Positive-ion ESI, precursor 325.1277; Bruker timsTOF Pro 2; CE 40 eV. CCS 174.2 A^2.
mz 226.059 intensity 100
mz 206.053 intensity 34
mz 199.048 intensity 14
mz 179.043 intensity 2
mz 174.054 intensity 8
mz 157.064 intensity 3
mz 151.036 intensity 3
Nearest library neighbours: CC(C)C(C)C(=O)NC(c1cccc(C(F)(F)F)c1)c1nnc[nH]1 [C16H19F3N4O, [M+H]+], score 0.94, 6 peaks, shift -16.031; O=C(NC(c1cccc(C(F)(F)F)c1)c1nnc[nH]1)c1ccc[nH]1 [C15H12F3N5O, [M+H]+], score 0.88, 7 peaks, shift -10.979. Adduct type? [M+H]+. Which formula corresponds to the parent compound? C15H15F3N4O. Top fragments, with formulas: 226.059 C10H7F3N3+; 174.054 C8H7F3N+. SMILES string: O=C(CC1CC1)NC(c1cccc(C(F)(F)F)c1)c1nnc[nH]1.
